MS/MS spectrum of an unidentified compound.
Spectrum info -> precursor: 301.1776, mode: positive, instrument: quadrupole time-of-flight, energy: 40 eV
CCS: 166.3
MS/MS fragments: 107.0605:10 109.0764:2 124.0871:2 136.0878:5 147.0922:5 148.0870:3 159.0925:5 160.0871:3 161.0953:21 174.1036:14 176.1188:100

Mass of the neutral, [M+H]+ basis: 301.1776 - 1.0073 = 300.1703 Da
Within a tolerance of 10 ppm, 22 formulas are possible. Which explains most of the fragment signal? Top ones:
C15H20N6O +1.5 ppm, 100%
C12H21FN6O2 -2.3 ppm, 87%
C13H25N4O2P -4.0 ppm, 87%
C8H25N6O4P +9.4 ppm, 87%
With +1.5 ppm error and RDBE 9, C15H20N6O fits the fragments better than the alternatives.
Working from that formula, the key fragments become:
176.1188 C10H14N3+, loss of C5H7N3O
174.1036 C10H12N3+, loss of C5H9N3O
159.0925 C10H11N2+, loss of C5H10N4O
148.0870 C8H10N3+, loss of C7H11N3O
147.0922 C9H11N2+, loss of C6H10N4O
136.0878 C7H10N3+, loss of C8H11N3O
107.0605 C6H7N2+, loss of C9H14N4O
Here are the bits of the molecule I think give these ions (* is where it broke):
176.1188 *C1CCN(c2ncc(C)c(C)n2)C1
174.1036 *C1CCN(c2ncc(C)c(C)n2)C1
107.0605 *c1ncc(C)c(C)n1
Identified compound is N-{1-[1-(4,5-dimethylpyrimidin-2-yl)pyrrolidin-3-yl]-1H-pyrazol-3-yl}acetamide; C15H20N6O; CC(=O)Nc1ccn(C2CCN(c3ncc(C)c(C)n3)C2)n1
